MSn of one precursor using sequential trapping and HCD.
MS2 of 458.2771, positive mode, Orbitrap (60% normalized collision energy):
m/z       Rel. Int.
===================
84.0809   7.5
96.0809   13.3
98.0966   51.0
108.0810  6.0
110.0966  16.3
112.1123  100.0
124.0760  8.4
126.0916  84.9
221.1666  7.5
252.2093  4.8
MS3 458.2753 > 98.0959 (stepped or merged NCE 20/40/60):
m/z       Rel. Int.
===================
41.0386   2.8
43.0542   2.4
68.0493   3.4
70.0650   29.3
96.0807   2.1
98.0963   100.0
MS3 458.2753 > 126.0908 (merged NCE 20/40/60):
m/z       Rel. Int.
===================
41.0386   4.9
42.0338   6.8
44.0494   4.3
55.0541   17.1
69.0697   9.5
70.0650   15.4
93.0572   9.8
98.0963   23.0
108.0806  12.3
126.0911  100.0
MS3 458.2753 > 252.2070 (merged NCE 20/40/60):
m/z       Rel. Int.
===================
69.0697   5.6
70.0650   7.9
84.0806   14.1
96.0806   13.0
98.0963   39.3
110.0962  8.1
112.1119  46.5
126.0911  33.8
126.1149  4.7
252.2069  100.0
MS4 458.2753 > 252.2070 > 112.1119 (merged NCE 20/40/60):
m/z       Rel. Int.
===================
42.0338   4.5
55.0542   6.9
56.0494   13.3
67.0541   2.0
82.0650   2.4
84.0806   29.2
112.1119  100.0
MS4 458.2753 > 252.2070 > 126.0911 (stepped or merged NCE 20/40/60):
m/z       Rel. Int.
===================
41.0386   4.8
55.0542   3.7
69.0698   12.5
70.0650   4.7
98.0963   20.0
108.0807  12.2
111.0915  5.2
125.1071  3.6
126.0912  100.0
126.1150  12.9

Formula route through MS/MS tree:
C24H36N5O4+ -(C18H24N4O4)-> C6H12N+
C24H36N5O4+ -(C17H24N4O3)-> C7H12NO+
C24H36N5O4+ -(C10H10N2O3)-> C14H26N3O+ -(C7H12N2O)-> C7H14N+
C24H36N5O4+ -(C10H10N2O3)-> C14H26N3O+ -(C7H14N2)-> C7H12NO+
{"adduct": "[M+H]+", "formula": "C24H35N5O4", "smiles": "c1cc(OC)c(OC)cc1-c1noc(CN2CCC(C(=O)NCC3CCCN3CC)CC2)n1"}
